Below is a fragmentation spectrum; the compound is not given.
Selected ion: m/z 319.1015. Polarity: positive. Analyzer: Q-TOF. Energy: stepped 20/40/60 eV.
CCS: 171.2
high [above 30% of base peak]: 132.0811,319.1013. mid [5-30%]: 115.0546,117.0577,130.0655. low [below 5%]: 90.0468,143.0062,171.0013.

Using [M+H]+, the arithmetic 319.1015 - 1.0073 gives 318.0942 Da for M.
For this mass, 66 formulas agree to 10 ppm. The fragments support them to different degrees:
C12H13F3N4O3 +0.8 ppm, 100%
C17H16ClFN2O +2.2 ppm, 100%
C8H12F2N10S +2.2 ppm, 100%
C9H15ClN8O3 -4.2 ppm, 100%
Fragments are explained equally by C17H16ClFN2O and C12H13F3N4O3; identified formula C17H16ClFN2O (+2.2 ppm, RDBE 10).
The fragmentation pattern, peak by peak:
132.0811 C9H10N+, loss of C8H7ClFNO
130.0655 C9H8N+, loss of C8H9ClFNO
117.0577 C8H7N+, loss of C9H10ClFNO
115.0546 C9H7+, loss of C8H10ClFN2O
Matched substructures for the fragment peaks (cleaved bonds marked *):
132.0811 *C1CCc2ncccc2C1
130.0655 *C1CCc2ncccc2C1
117.0577 *CCc1ncccc1C*
On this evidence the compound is 6-chloro-3-fluoro-2-methyl-N-(5,6,7,8-tetrahydroquinolin-6-yl)benzamide (C17H16ClFN2O), SMILES Cc1c(F)ccc(Cl)c1C(=O)NC1CCc2ncccc2C1.
Stereo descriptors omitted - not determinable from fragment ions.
